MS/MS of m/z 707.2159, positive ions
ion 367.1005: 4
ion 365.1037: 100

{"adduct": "[2M+Na]+", "formula": "C19H19ClN2O2", "instrument": "Bruker timsTOF Pro 2", "collision_energy": "20 eV", "ccs": "258.2"}
